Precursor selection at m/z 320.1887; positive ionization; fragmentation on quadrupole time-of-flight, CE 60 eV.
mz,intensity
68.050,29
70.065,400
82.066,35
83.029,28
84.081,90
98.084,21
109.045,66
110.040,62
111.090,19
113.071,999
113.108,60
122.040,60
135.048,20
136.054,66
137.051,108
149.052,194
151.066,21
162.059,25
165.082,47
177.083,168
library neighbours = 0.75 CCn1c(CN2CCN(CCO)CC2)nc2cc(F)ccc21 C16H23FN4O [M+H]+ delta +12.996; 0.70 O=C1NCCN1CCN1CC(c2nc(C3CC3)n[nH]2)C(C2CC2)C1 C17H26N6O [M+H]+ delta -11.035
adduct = [M+H]+
neutral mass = 319.1808
candidate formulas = C8H24ClF2N9 (+0.9 ppm), C16H22FN5O (+1.8 ppm), C19H21N5 (+5.4 ppm), C11H22F5N5 (+5.9 ppm); 17 CHNOPSFCl formulas within 10 ppm
formula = C16H22FN5O
smiles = CCn1c(CN2CCCN(C(N)=O)CC2)nc2cc(F)ccc21
name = 4-[(1-ethyl-5-fluoro-1H-1,3-benzodiazol-2-yl)methyl]-1,4-diazepane-1-carboxamide
